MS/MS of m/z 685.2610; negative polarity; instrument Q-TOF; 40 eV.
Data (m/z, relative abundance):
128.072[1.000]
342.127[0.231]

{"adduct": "[2M-H]-", "neutral_mass": "343.1344", "formula": "C15H19F2N3O4", "fragments": "342.127 C15H18F2N3O4-, 128.072 C6H10NO2-", "rdbe": "7", "smiles": "O=C(O)C1CCN(C(=O)NCc2cccnc2OCC(F)F)CC1"}
